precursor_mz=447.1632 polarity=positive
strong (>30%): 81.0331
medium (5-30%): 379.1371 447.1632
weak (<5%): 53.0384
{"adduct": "[M+H]+", "candidate_formulas": "C28H22N4S (-1.3 ppm), C22H21F3N4O3 (-1.5 ppm), C20H20F6N4O (+4.0 ppm); 123 CHNOPSFCl formulas within 5 ppm", "formula": "C22H21F3N4O3", "groups": "amide; benzene ring; piperidine; furan; pyrazole; trifluoromethyl", "smiles": "O=C(NCc1ccco1)c1cc(C2CCN(C(=O)c3cccc(C(F)(F)F)c3)CC2)[nH]n1", "instrument": "Orbitrap ID-X", "collision_energy": "15% (normalized)"}
